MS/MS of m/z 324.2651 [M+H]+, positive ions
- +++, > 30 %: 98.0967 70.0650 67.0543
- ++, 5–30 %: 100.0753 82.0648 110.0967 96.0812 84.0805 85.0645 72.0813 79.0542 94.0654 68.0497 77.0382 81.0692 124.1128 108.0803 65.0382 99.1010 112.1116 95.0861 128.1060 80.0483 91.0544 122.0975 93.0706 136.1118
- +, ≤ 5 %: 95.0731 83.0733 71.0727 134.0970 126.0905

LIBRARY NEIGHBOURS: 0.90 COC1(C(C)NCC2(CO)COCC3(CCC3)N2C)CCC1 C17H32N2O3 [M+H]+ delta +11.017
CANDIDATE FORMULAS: C11H33N9S (-0.4 ppm), C18H33N3O2 (+1.7 ppm), C15H34FN3O3 (-1.8 ppm), C11H30FN9O (+6.5 ppm); 8 CHNOPSFCl formulas within 10 ppm
FORMULA: C18H33N3O2
DIAGNOSTIC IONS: 100.0753 = methylene-morpholinium, 70.0650 = pyrrolinium (proline/pyrrolidine immonium)
SMILES: CC1CC(NCC2(CO)COCC3(CCC3)N2C)CN1C1CC1
INSTRUMENT: Bruker timsTOF Pro 2
COLLISION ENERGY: 60 eV
CCS: 177.2
